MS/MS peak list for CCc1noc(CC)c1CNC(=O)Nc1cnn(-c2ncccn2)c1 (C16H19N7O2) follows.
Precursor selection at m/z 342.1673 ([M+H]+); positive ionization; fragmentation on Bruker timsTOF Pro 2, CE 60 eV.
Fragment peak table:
77.0384/33
79.0293/999
82.0651/47
90.0340/28
105.0449/245
106.0402/954
108.0561/185
117.0453/155
118.0415/46
118.0522/158
119.0353/38
120.0547/49
126.0919/119
132.0557/381
133.0511/431
145.0509/57
160.0512/66
160.0622/69
161.0454/392
188.0573/652
